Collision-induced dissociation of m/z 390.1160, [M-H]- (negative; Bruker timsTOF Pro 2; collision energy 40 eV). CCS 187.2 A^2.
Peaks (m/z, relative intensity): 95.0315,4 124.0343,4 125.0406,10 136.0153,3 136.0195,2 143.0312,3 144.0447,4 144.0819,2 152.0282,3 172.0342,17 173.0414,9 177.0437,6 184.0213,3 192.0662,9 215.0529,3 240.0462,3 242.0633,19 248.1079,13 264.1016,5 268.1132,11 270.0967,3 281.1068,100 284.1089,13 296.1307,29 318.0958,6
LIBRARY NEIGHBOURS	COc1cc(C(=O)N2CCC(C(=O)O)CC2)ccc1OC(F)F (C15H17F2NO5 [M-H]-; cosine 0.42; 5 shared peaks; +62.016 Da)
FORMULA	C20H19F2NO5
FRAGMENTS	296.1307 C18H18NO3-, 242.0633 C11H10F2NO3-, 172.0342 C8H6F2O2-
SMILES	COc1ccc(C(=O)N2C(C(=O)O)CCC2c2ccccc2)cc1OC(F)F
